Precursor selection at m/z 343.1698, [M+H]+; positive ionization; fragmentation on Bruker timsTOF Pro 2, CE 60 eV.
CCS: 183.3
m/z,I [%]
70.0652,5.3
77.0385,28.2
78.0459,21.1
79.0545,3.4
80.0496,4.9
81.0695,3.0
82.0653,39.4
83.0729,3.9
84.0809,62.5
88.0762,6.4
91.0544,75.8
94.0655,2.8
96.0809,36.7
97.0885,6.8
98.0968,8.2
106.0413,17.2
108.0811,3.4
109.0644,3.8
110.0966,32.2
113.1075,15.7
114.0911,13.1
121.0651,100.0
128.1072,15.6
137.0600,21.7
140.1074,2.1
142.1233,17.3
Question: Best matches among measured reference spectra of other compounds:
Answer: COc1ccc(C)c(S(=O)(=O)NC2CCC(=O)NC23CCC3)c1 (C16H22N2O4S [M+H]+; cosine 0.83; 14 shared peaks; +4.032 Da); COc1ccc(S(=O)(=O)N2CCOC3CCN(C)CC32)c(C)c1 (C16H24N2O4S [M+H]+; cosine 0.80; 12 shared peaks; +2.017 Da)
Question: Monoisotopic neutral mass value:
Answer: 342.1613
Question: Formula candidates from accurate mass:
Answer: C14H20F2N6O2 (+2.8 ppm), C16H26N2O4S (+3.5 ppm), C12H28FN4O2PS (-8.6 ppm), C13H28ClFN4OS (-9.1 ppm); 54 CHNOPSFCl formulas within 10 ppm
Question: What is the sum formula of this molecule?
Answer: C16H26N2O4S
Question: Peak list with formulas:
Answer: 121.0651 C8H9O+; 96.0809 C6H10N+; 91.0544 C7H7+; 84.0809 C5H10N+; 82.0653 C5H8N+
Question: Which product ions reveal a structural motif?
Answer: 84.0809 = tetrahydropyridinium (piperidine type), 77.0385 = phenyl
Question: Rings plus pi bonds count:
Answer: 5
Question: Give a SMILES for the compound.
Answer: COCCN1CCCC(NS(=O)(=O)c2ccc(OC)cc2C)C1
Question: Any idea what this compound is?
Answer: 4-methoxy-N-[1-(2-methoxyethyl)piperidin-3-yl]-2-methylbenzene-1-sulfonamide
